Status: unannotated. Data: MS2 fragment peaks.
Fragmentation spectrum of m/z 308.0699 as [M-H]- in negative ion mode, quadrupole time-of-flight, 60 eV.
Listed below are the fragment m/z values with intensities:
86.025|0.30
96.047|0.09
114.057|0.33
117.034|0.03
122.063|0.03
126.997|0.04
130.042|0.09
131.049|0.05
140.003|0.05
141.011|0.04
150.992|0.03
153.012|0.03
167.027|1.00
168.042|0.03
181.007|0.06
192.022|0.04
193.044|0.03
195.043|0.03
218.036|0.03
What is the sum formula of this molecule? C15H16ClNO4
Give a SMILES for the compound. O=C(NC1(C(=O)O)CCC1)C1COc2ccc(Cl)cc2C1
